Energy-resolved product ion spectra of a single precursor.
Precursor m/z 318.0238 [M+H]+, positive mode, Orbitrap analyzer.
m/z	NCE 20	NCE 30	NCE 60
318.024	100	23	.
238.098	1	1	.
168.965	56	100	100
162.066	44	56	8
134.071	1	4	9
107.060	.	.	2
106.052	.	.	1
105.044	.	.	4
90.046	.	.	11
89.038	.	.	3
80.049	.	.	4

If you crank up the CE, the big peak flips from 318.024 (C14H13BrN3O+) to 168.965 (C7H6Br+).
1. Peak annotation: 168.965 C7H6Br+, 162.066 C8H8N3O+, 90.046 C7H6+
2. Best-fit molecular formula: C14H12BrN3O
3. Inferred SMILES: Brc1ccc(CNc2cc(-c3ccco3)[nH]n2)cc1
4. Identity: N-(4-bromobenzyl)-N-[3-(2-furyl)-1H-pyrazol-5-yl]amine
